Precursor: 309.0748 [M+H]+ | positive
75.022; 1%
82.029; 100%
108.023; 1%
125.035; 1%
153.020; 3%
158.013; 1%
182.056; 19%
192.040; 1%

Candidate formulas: C13H13ClN4O3 (-0.3 ppm), C18H12O5 (-3.1 ppm), C13H16Cl2F2N2 (+5.4 ppm); 78 CHNOPSFCl formulas within 10 ppm
Which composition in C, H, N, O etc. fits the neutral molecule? C13H13ClN4O3
Label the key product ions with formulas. 182.056 C7H8N3O3+
What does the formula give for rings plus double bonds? 9
Can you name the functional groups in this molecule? amide; benzene ring; pyrimidine; aryl chloride
Deduced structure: Cn1c(N)c(C(=O)Nc2cccc(Cl)c2)c(=O)n(C)c1=O
Instrument: Bruker timsTOF Pro 2
Which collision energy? 60 eV
CCS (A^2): 230.7
